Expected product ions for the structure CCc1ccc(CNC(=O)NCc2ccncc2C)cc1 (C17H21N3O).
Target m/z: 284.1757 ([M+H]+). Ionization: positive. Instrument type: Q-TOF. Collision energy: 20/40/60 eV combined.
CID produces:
mz,intensity
77.040,2
91.055,6
92.051,2
93.058,3
94.066,13
104.063,2
106.066,12
107.073,40
119.061,3
119.086,10
121.077,24
149.072,100
165.090,7
284.177,89
